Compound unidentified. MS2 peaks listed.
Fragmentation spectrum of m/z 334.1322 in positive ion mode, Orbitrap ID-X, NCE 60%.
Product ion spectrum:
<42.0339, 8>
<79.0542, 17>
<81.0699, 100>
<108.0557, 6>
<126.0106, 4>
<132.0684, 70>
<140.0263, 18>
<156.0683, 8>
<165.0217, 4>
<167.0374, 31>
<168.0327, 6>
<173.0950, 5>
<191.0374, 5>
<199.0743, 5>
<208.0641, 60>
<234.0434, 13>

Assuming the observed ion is [M+H]+, M is 334.1322 - 1.0073 = 333.1249 Da.
Of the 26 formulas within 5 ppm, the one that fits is C17H20ClN3O2 (+1.6 ppm, RDBE 9).
Assign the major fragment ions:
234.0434 C11H9ClN3O+, loss of C6H12O
208.0641 C10H11ClN3+, loss of C7H10O2
81.0699 C6H9+, loss of C11H12ClN3O2
79.0542 C6H7+, loss of C11H14ClN3O2
42.0339 C2H4N+, loss of C15H17ClN2O2
Each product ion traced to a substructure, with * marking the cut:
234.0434 *C(=O)Nc1cc(C)nn1-c1ccc(Cl)cc1
208.0641 *Nc1cc(C)nn1-c1ccc(Cl)cc1
79.0542 *c1ccc(*)cc1
Match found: C17H20ClN3O2 / Cc1cc(NC(=O)C2CCC(C)(C)O2)n(-c2ccc(Cl)cc2)n1
